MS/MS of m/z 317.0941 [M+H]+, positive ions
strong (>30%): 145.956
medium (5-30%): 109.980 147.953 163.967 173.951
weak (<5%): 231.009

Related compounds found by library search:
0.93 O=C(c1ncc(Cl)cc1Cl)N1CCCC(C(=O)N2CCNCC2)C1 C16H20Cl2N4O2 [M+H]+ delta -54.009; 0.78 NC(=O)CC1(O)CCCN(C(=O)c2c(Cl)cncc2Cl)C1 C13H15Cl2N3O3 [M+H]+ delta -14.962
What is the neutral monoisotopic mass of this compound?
316.0858
Formula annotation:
C13H18Cl2N4O
What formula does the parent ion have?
C13H19Cl2N4O+
Assign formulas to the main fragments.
173.951 C6H2Cl2NO+, 145.956 C5H2Cl2N+, 109.980 C5HClN+
Anyone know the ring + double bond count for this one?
6
Canonical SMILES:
CN(CCN1CCNCC1)C(=O)c1ncc(Cl)cc1Cl
Which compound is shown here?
3,5-dichloro-N-methyl-N-[2-(piperazin-1-yl)ethyl]pyridine-2-carboxamide
Instrument:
Bruker timsTOF Pro 2
CE:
60 eV
Collision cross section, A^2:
170.1
